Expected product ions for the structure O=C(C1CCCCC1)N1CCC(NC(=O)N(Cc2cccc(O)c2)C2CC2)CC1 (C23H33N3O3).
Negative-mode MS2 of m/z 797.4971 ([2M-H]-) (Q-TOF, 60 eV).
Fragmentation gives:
160.077 33
162.093 454
310.193 25
352.203 41
398.247 999
CCS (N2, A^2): 282.2
